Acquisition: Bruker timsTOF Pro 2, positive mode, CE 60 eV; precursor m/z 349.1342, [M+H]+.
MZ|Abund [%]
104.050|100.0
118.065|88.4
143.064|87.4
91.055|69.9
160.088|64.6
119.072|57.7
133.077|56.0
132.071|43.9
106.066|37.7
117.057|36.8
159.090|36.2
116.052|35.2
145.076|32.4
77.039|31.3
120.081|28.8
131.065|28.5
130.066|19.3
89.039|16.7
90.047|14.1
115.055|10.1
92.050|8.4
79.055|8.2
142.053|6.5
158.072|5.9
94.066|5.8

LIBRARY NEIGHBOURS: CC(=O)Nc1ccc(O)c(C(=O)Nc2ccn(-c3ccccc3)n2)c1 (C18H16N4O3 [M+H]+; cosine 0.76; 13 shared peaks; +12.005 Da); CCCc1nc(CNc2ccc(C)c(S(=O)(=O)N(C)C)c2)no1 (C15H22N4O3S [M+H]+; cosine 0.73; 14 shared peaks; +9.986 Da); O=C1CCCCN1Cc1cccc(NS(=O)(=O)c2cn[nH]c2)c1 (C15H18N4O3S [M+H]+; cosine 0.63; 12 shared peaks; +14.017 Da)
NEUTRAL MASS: 348.1256
CANDIDATE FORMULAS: C8H22ClFN8O2S (+2.9 ppm), C15H28Cl2F2S (+3.6 ppm), C16H20N4O3S (+3.8 ppm), C14H22FN2O5P (+5.4 ppm), C17H21N2O4P (+8.7 ppm); 85 CHNOPSFCl formulas within 10 ppm
FORMULA: C16H20N4O3S
DIAGNOSTIC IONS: 77.039 = phenyl
SMILES: c1(CNc2cccc(S(=O)(=O)NC3CC3)c2C)noc(C2CC2)n1
